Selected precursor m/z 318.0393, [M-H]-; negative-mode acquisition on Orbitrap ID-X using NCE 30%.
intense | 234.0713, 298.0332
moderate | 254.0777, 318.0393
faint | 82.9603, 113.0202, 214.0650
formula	C16H11F2NO2S
smiles	c1ccc2ccc(NS(=O)(=O)c3c(F)cccc3F)cc2c1
